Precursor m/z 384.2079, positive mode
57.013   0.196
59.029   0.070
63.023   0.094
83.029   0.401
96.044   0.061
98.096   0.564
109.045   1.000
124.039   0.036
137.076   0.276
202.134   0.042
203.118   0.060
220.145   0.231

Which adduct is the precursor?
[M+H]+
Formula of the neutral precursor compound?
C22H26FN3O2
Major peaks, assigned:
220.145 C12H18N3O+; 203.118 C12H15N2O+; 202.134 C12H16N3+; 137.076 C9H10F+; 109.045 C7H6F+; 98.096 C6H12N+; 96.044 C5H6NO+; 63.023 C5H3+
Which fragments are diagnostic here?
109.045 = fluorobenzyl
Substructure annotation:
amide; benzene ring; pyridine; piperidine; aryl fluoride
Structural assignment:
c1ccc(C(=O)NCC2CCN(C(=O)C(C)(C)c3ccc(F)cc3)CC2)nc1
Instrument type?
Orbitrap ID-X, MSn scans merged into one pseudo-MS2
Energy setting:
merged NCE 20/30/40/60
